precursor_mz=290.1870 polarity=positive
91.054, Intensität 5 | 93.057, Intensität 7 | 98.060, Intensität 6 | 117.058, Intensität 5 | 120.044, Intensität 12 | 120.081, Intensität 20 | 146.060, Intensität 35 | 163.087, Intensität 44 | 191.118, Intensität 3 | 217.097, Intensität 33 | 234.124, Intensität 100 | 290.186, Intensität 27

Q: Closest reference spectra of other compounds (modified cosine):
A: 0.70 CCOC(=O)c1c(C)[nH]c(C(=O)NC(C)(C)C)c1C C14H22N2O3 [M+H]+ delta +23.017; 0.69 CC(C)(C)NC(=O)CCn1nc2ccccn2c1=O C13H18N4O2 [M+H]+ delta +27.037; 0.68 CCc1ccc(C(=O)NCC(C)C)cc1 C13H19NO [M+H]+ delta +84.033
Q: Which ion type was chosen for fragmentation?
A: [M+H]+
Q: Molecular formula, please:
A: C16H23N3O2
Q: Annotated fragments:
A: 234.124 C12H16N3O2+; 217.097 C12H13N2O2+; 163.087 C9H11N2O+; 146.060 C9H8NO+; 120.081 C8H10N+
Q: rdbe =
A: 7
Q: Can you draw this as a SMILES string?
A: c1cc(C(=O)NC(C)(C)C)ccc1NC1CCN(C)C1=O
Q: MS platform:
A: Bruker timsTOF Pro 2
Q: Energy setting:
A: 20/40/60 eV combined
Q: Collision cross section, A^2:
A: 178.8
